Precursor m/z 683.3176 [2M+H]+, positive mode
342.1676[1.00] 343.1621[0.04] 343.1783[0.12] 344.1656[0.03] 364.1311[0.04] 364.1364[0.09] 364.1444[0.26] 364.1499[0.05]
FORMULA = C19H20FN3O2
INSTRUMENT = Bruker timsTOF Pro 2
COLLISION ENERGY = 20 eV
CCS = 281.9
